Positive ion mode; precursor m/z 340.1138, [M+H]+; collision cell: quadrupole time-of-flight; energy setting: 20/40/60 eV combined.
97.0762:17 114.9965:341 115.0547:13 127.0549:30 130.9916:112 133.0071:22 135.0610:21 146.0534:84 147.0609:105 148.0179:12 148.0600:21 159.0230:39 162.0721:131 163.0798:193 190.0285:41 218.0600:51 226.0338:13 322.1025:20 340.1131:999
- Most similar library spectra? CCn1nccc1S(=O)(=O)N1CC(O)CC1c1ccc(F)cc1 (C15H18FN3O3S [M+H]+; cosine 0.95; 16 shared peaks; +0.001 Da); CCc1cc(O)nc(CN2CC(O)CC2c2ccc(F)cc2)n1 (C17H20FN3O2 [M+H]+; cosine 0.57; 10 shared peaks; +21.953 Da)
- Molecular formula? C15H18FN3O3S
- Fragment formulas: 162.0721 C10H9FN+, 147.0609 C10H8F+, 146.0534 C10H7F+, 114.9965 C3H3N2OS+
- Putative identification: 1-[(1-ethyl-1H-pyrazol-5-yl)sulfonyl]-5-(3-fluorophenyl)pyrrolidin-3-ol
- SMILES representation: CCn1nccc1S(=O)(=O)N1CC(O)CC1c1cccc(F)c1
